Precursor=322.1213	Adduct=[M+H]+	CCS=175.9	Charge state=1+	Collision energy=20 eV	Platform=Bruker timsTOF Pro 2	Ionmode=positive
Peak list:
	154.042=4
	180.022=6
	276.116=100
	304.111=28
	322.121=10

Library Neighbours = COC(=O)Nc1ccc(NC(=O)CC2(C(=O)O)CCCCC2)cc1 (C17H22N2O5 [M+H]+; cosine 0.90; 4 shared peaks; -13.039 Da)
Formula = C17H20ClNO3
Precursor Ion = C17H21ClNO3+
Neutral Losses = H2O (water) to 304.111, CH2O2 (formic acid (or H2O + CO)) to 276.116
Smiles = O=C(O)C1CCC(CC(=O)N2CCc3cc(Cl)ccc32)CC1
